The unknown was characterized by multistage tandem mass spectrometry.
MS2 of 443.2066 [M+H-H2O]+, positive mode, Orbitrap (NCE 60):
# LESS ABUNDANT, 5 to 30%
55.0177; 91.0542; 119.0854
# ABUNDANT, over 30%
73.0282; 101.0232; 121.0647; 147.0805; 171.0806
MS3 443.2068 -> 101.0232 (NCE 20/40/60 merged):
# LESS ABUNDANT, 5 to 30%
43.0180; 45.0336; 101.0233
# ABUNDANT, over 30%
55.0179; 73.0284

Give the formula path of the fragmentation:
C25H31O7+ -(C21H26O4)-> C4H5O3+
Q: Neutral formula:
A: C25H32O8
Q: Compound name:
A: Prednisolone hemisuccinate
Q: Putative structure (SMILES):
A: CC12C=CC(=O)C=C1CCC1C2C(O)CC2(C)C1CCC2(O)C(=O)COC(=O)CCC(=O)O
